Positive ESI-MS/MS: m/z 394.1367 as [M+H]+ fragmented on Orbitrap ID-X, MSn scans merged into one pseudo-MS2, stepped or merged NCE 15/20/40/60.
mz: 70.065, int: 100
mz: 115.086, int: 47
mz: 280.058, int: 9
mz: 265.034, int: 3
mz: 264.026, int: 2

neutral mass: 393.1293
formula: C17H23N5O2S2
class: Amino acids, peptides, and analogues
groups: amide; urea; pyrrolidine; thiazole
smiles: n1c(-c2sc(NC(=O)N3CCCC3C(N)=O)nc2C)csc1C(C)(C)C
name: A66
